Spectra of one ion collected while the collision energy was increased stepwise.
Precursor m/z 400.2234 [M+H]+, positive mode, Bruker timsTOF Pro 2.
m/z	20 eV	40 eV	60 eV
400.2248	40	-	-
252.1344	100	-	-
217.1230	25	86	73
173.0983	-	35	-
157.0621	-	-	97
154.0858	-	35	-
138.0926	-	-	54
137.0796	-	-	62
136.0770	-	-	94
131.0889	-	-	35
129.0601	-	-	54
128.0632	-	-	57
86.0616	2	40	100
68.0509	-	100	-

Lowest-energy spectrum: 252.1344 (C12H18N3O3+) on top. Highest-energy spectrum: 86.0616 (C4H8NO+) on top.
Q: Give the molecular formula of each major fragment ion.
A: 252.1344 C12H18N3O3+; 217.1230 C14H17O2+; 173.0983 C12H13O+; 154.0858 C8H12NO2+; 138.0926 C8H12NO+; 136.0770 C8H10NO+; 129.0601 C9H7N+; 128.0632 C10H8+
Q: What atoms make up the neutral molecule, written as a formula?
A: C22H29N3O4
Q: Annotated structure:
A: CCc1nnc(C2CC(O)CN2C(=O)CCCOc2ccc3c(c2)CCCC3)o1
